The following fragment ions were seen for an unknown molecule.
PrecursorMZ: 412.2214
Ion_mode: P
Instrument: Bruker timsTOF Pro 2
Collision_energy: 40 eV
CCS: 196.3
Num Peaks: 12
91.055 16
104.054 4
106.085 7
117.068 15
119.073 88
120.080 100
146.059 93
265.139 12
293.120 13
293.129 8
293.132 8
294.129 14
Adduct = [M+NH4]+
Neutral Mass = 394.1893
Precursor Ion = C23H30N3O4+
Fragments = 293.129 C18H17N2O2+, 146.059 C9H8NO+, 120.080 C8H10N+, 119.073 C8H9N+, 117.068 C9H9+, 91.055 C7H7+
Diagnostic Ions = 91.055 = benzyl/tropylium
Formula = C23H26N2O4
Rdbe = 12
Groups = amide, lactam, benzene ring
Smiles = O=C1CC(C(=O)NCc2ccc(COC3CCOCC3)cc2)c2ccccc2N1
